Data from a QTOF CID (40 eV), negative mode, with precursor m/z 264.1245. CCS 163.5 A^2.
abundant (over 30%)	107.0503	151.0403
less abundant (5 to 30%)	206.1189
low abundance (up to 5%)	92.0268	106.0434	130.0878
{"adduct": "[M-H]-", "neutral_mass": "265.1314", "precursor_ion": "C14H18NO4-", "fragments": "206.1189 C12H16NO2-, 151.0403 C8H7O3-, 107.0503 C7H7O-", "formula": "C14H19NO4", "groups": "ester; amide; phenol; benzene ring", "smiles": "Cc1ccc(C(=O)OCC(=O)NC(C)(C)C)c(O)c1"}
